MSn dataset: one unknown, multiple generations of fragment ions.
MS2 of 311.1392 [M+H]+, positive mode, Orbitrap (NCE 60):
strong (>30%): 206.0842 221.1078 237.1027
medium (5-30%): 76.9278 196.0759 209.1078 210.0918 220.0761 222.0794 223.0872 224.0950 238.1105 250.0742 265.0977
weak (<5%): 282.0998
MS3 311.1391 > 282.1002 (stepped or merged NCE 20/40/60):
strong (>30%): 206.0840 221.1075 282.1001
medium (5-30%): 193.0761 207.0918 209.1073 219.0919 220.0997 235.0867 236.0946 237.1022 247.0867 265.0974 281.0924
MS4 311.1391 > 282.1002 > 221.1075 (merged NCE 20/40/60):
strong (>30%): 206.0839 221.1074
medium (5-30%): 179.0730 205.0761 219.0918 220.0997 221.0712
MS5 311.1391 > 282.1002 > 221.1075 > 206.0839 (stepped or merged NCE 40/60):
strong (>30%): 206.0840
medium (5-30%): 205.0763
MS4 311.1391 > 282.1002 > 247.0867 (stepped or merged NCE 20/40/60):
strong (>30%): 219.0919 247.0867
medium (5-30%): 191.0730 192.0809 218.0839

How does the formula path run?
C18H19N2O3+ -(C2H5)-> C16H14N2O3+ -(CHO3)-> C15H13N2+ -(CH3)-> C14H10N2+
C18H19N2O3+ -(C2H5)-> C16H14N2O3+ -(H3O2)-> C16H11N2O+
{"formula": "C18H18N2O3", "name": "VEGF Receptor 2 Kinase Inhibitor I", "smiles": "CCOC(=O)c1c(C)[nH]c(C=C2C(=O)Nc3ccccc32)c1C"}
